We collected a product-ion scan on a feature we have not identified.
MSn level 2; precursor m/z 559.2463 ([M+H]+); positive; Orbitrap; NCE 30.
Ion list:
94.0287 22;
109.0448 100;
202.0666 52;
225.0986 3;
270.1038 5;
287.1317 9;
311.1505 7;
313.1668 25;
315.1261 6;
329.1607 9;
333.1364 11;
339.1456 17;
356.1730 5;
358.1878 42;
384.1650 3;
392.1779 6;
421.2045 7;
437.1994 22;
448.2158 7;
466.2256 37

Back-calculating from [M+H]+, 559.2463 - 1.0073 yields a neutral mass of 558.2390 Da.
Got 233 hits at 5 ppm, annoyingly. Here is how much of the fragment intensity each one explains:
C30H31FN6O4 -0.1 ppm, 100%
C28H33F3N6OS +0.3 ppm, 100%
C21H33F2N10O4P -0.3 ppm, 100%
C22H33ClF2N10O3 -0.6 ppm, 100%
C30H39FN2O3S2 +0.7 ppm, 100%
Fragment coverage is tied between C30H31FN6O4 and C28H33F3N6OS; the assignment is C30H31FN6O4 (-0.1 ppm, RDBE 18).
Explained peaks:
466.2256 C25H29FN5O3+, loss of C5H3NO
437.1994 C24H26FN4O3+, loss of C6H6N2O
358.1878 C18H24N5O3+, loss of C12H8FNO
339.1456 C18H19N4O3+, loss of C12H13FN2O
329.1607 C17H21N4O3+, loss of C13H11FN2O
311.1505 C17H19N4O2+, loss of C13H13FN2O2
287.1317 C15H16FN4O+, loss of C15H16N2O3
109.0448 C7H6F+, loss of C23H26N6O4; fluorobenzyl
94.0287 C5H4NO+, loss of C25H28FN5O3
All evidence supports C30H31FN6O4 with the connectivity COc1c(C)cc(NC(=O)c2nn(Cc3ccc(F)cc3)c3c2CN(C(=O)c2ccc[nH]2)CC3(C)C(N)=O)cc1C.
